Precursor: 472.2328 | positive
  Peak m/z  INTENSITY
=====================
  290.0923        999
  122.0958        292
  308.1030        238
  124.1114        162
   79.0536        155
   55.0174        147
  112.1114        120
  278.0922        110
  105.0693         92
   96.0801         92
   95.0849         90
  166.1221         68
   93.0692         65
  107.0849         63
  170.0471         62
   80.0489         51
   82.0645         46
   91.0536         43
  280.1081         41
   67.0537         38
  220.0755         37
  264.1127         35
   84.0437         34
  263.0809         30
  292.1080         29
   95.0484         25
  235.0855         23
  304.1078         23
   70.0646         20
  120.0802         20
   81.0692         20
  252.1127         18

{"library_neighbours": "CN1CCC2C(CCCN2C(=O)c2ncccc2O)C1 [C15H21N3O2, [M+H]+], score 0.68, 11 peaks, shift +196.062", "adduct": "[M+H]+", "neutral_mass": "471.2270", "formula": "C27H29N5O3", "name": "Zanubrutinib", "smiles": "C=CC(=O)N1CCC(C2CCNc3c(C(N)=O)c(-c4ccc(Oc5ccccc5)cc4)nn32)CC1", "instrument": "Orbitrap ID-X", "collision_energy": "NCE 60%"}
